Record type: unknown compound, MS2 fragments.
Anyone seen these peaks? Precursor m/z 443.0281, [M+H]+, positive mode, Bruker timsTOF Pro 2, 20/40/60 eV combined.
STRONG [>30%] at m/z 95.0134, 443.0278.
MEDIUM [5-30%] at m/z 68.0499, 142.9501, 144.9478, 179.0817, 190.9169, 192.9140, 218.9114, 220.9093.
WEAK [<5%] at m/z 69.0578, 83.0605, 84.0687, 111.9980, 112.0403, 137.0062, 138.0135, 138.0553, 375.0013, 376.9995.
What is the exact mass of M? 442.0198
What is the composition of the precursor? C17H20BrN2O5S+
MS2 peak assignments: 218.9114 C6H4BrO2S+, 190.9169 C5H4BrOS+, 95.0134 C5H3O2+
Formula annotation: C17H19BrN2O5S
Which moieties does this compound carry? amide, sulfonamide, benzene ring, piperazine, furan, aryl bromide
SMILES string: CCOc1ccc(Br)cc1S(=O)(=O)N1CCN(C(=O)c2ccco2)CC1
